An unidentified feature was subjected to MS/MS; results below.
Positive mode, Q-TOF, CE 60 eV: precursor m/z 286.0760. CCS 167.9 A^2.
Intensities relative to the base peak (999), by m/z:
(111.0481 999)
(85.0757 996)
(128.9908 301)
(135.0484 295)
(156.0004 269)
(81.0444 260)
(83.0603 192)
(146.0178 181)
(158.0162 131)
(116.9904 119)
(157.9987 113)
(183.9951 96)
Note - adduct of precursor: [M+H]+
Fragmentation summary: 156.0004 C7H4ClFN+; 146.0178 C6H6ClFN+; 135.0484 C8H6FN+; 128.9908 C6H3ClF+; 111.0481 C6H6FN+; 85.0757 C4H9N2+; 83.0603 C4H7N2+; 81.0444 C4H5N2+
Ion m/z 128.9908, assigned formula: C6H3ClF+
Neutral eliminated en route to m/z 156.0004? C5H10N2O2
Elemental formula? C12H13ClFN3O2
Total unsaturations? 7
Structure, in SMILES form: CN1CC(C(=O)Nc2ccc(F)c(Cl)c2)NCC1=O
Best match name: N-(3-chloro-4-fluorophenyl)-4-methyl-5-oxopiperazine-2-carboxamide
